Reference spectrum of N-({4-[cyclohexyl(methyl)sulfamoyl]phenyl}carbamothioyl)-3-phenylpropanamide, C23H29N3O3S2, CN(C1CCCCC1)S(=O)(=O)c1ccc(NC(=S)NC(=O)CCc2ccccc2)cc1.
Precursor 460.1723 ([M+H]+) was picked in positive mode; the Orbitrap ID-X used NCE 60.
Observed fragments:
229.010 (24), 214.994 (18), 197.967 (13), 187.053 (30), 156.011 (13), 151.032 (35), 105.069 (100), 91.054 (18)
